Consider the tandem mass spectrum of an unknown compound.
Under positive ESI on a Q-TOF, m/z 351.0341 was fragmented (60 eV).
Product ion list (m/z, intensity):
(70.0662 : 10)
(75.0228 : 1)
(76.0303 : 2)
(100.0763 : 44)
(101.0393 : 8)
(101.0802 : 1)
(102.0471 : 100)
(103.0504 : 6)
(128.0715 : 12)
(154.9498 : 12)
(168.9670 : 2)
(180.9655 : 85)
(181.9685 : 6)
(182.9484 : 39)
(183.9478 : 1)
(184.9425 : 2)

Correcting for [M+H]+, the parent compound comes out at 351.0341 - 1.0073 = 350.0268 Da.
Allowing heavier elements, C15H15BrN2O3 fits at +0.6 ppm (RDBE 9).
The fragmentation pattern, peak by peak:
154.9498 C6H4Br+, loss of C9H12N2O3
128.0715 C6H10NO2+, loss of C9H6BrNO
100.0763 C5H10NO+, loss of C10H6BrNO2
70.0662 C4H8N+, loss of C11H8BrNO3; pyrrolinium (proline/pyrrolidine immonium)
Candidate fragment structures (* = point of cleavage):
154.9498 *c1ccccc1Br
128.0715 *CN1CCCC1C(=O)O
100.0763 *C(=O)C1CCCN1*
70.0662 *C1CCCN1*
It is 1-{[5-(2-bromophenyl)-1,3-oxazol-2-yl]methyl}pyrrolidine-2-carboxylic acid, C15H15BrN2O3; SMILES string O=C(O)C1CCCN1Cc1ncc(-c2ccccc2Br)o1.
Stereochemistry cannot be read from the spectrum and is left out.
